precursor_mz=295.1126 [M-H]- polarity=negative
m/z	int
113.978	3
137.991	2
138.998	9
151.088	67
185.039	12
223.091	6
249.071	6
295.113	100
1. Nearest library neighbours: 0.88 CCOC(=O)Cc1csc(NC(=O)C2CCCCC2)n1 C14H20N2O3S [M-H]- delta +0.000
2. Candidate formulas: C14H20N2O3S (+1.4 ppm), C13H22ClFO4 (+2.7 ppm), C16H21ClO3 (+6.6 ppm), C10H20N2O8 (-7.1 ppm), C11H24N2O3S2 (-10.0 ppm); 34 CHNOPSFCl formulas within 10 ppm
3. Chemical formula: C14H20N2O3S
4. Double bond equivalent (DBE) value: 6
5. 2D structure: CCOC(=O)Cc1csc(NC(=O)CC2CCCC2)n1
6. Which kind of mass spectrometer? Bruker timsTOF Pro 2
7. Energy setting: stepped 20/40/60 eV
8. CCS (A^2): 177.5
